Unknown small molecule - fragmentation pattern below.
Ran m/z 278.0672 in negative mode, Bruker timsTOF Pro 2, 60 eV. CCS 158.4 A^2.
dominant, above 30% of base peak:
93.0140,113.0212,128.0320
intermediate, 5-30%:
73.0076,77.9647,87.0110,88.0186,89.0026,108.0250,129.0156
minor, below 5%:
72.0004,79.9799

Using [M-H]-, the arithmetic 278.0672 + 1.0073 gives 279.0745 Da for M.
Taking C11H15F2NO3S from the 27 candidates at 10 ppm (+1.5 ppm error, RDBE 4).
Major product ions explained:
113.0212 C6H3F2-, loss of C5H11NO3S
93.0140 C6H2F-, loss of C5H12FNO3S
77.9647 NO2S-, loss of C11H14F2O
73.0076 C6H-, loss of C5H13F2NO3S
Verdict: CCCC(O)CNS(=O)(=O)c1cc(F)cc(F)c1 (formula C11H15F2NO3S).
